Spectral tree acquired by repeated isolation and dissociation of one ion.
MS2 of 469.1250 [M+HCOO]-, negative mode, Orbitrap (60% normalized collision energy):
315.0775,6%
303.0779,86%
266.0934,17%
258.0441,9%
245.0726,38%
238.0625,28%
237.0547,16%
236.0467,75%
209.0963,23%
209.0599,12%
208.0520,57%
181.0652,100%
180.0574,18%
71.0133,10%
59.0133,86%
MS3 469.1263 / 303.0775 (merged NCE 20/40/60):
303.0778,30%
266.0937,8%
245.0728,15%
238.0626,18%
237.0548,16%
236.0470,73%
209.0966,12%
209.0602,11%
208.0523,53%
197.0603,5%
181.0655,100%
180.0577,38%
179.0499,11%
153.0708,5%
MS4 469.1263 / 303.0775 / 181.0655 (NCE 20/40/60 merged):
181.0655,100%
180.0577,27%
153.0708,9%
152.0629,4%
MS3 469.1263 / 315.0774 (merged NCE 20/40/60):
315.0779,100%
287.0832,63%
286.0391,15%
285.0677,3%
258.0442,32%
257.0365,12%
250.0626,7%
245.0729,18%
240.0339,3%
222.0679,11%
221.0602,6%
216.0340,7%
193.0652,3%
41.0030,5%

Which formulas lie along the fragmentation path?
C22H26ClO9-, minus C5H10O6 gives C17H16ClO3-, minus C4H7ClO2 gives C13H9O-
C22H26ClO9-, minus C4H10O6 gives C18H16ClO3-
Elemental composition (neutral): C21H25ClO7
Structure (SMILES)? CCOc1ccc(Cc2cc(C3(O)OC(CO)C(O)C(O)C3O)ccc2Cl)cc1
Compound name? Dapagliflozin impurity
